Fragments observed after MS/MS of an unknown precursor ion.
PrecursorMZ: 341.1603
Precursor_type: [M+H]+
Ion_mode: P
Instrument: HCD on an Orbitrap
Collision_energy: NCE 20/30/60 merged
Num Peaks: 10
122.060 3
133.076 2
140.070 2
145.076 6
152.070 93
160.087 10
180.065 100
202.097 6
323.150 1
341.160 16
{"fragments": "202.097 C11H12N3O+; 180.065 C9H10NO3+; 160.087 C9H10N3+; 152.070 C8H10NO2+; 145.076 C9H9N2+", "formula": "C18H20N4O3", "rdbe": "11", "smiles": "COc1cn(CC(=O)NCc2nc3ccccc3n2C)c(C)cc1=O"}
